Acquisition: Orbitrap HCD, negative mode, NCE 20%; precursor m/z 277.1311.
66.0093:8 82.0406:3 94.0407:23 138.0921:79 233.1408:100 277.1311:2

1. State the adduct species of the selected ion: [M-H]-
2. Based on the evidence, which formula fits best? C13H18N4O3
3. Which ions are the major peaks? 233.1408 C12H17N4O-, 138.0921 C8H12NO-, 94.0407 C4H4N3-, 66.0093 C2N3-
4. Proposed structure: Cn1ncc(CNC(=O)C2(C(=O)O)CC3(CCC3)C2)n1
